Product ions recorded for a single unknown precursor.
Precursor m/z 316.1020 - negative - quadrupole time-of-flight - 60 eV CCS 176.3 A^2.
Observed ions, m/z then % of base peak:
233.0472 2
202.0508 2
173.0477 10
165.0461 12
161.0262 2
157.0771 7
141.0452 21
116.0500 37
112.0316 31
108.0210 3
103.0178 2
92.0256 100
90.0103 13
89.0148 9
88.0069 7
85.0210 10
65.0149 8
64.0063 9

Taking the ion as [M-H]-, the neutral mass is 316.1020 + 1.0073 = 317.1093 Da.
With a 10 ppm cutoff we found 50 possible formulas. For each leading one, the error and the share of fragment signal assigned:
C15H13F2N5O +1.5 ppm, 98%
C12H14F3N5O2 -2.2 ppm, 95%
C11H20N5O2PS +5.5 ppm, 100%
C10H16FN7O2S +7.1 ppm, 99%
Candidate C15H13F2N5O preferred (+1.5 ppm, RDBE 11); candidates such as C11H20N5O2PS achieve the same coverage only with more heteroatom kinds.
Interpreting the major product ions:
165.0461 C11H5N2-, loss of C4H7F2N3O
141.0452 C9H5N2-, loss of C6H7F2N3O
112.0316 C4H3FN3-, loss of C11H9FN2O
92.0256 C4H2N3-, loss of C11H10F2N2O
90.0103 C4N3-, loss of C11H12F2N2O
Give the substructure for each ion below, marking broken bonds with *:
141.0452 *c1cn(-c2ccccc2)nc1*
Result: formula C15H13F2N5O, SMILES Cc1nn(-c2ccccc2)cc1C(=O)Nc1cnn(C(F)F)c1
